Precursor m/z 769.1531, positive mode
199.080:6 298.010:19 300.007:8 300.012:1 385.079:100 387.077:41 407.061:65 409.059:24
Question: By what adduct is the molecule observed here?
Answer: [2M+H]+
Question: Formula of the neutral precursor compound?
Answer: C17H18ClFN2O3S
Question: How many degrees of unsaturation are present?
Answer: 9
Question: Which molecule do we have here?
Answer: N-{[3-(3-chloro-2-fluorobenzenesulfonamido)phenyl]methyl}-N-ethylacetamide
Question: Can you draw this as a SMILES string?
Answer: CCN(Cc1cccc(NS(=O)(=O)c2cccc(Cl)c2F)c1)C(C)=O
Question: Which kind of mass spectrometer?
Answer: Bruker timsTOF Pro 2
Question: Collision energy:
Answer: stepped 20/40/60 eV
Question: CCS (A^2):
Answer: 258.2
